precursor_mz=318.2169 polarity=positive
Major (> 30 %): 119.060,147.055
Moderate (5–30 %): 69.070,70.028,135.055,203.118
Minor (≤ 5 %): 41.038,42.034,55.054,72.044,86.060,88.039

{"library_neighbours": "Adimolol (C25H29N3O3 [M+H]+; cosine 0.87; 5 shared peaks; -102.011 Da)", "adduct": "[M+H]+", "formula": "C18H27N3O2", "smiles": "CC1COCCN(C(=O)Nc2ccccc2N2CCCCC2)C1", "instrument": "Orbitrap ID-X", "collision_energy": "NCE 60"}
